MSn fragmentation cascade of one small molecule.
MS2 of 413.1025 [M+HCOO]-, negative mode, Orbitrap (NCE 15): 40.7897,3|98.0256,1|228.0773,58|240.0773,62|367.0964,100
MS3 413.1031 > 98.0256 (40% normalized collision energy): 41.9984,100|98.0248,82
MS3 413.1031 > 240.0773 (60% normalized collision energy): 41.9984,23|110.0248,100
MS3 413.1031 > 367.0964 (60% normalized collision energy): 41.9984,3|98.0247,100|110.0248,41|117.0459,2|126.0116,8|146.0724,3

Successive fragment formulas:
C20H18ClN4O4- -(C16H14ClN3O2)-> C4H4NO2-
C20H18ClN4O4- -(C7H8ClNO2)-> C13H10N3O2-
C20H18ClN4O4- -(CH2O2)-> C19H16ClN4O2-
Formula: C19H17ClN4O2
Smiles: n1c(CNC(=O)C2CC(=O)N(c3ccc(Cl)cc3)C2)[nH]c2ccccc12
